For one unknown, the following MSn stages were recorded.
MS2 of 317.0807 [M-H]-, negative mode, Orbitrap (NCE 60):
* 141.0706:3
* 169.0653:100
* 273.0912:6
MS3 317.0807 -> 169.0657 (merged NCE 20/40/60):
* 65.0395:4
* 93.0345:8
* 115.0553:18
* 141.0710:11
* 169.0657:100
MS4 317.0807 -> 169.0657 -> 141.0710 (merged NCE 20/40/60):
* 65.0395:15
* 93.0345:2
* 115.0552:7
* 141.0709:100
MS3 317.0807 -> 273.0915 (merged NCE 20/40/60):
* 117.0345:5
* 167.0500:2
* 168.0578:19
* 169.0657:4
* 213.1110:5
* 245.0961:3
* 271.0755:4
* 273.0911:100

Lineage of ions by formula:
C20H13O4- -(C8H4O3)-> C12H9O- -(CO)-> C11H9-
C20H13O4- -(CO2)-> C19H13O2-
formula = C20H14O4
class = Benzenoids > Benzene and substituted derivatives > Benzophenones
name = Fendizoic acid
smiles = O=C(O)c1ccccc1C(=O)c1ccc(O)c(-c2ccccc2)c1
